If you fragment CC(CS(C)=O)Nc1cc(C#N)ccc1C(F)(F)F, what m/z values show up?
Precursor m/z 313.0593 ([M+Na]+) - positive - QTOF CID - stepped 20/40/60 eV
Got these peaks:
+++ (30-100%): 293.054 [C12H12F2N2NaOS+] 313.060 [C12H13F3N2NaOS+]. ++ (5-30%): 230.064 139.056. + (0-5%): 100.076.
